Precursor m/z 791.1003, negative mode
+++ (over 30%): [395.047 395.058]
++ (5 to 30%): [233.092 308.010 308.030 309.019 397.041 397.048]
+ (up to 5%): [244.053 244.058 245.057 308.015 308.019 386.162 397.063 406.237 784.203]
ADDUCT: [2M-H]-
FORMULA: C17H17ClN2O5S
RDBE: 10
SMILES: CN(C)S(=O)(=O)c1ccc(Cl)c(C(=O)NCc2ccc(C(=O)O)cc2)c1
INSTRUMENT: Bruker timsTOF Pro 2
COLLISION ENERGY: 20/40/60 eV combined
CCS: 258.9
